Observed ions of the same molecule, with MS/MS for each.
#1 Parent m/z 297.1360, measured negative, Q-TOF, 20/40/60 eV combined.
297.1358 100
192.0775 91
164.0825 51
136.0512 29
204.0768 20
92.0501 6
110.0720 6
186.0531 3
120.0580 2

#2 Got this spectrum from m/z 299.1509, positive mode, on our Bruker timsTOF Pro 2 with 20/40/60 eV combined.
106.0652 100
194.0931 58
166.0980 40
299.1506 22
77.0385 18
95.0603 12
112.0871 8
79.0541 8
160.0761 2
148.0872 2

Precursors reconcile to 298.1433 from 297.1360 as [M-H]-; 298.1436 from 299.1509 as [M+H]+.
Question: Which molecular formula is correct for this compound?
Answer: C16H18N4O2
Question: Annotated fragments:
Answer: from the [M+H]+ precursor, 194.0931 C9H12N3O2+; 166.0980 C8H12N3O+; 106.0652 C7H8N+; 95.0603 C5H7N2+; 77.0385 C6H5+
Question: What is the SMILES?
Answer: Cc1n[nH]c(C)c1NC(=O)C1CC(=O)N(c2ccccc2)C1
